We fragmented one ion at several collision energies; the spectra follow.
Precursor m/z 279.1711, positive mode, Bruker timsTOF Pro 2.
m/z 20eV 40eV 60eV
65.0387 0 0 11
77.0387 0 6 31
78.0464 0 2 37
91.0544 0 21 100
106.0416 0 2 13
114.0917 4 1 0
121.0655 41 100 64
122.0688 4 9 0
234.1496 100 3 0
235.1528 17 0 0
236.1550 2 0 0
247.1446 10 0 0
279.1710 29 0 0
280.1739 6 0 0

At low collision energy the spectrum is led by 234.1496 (C14H20NO2+); at high energy, 91.0544 (C7H7+) takes over.
Adduct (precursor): [M+H]+
What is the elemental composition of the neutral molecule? C15H22N2O3
Compound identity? 2-(methoxymethyl)-1-[(3-methoxyphenyl)methyl]pyrrolidine-2-carboxamide
What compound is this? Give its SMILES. COCC1(C(N)=O)CCCN1Cc1cccc(OC)c1
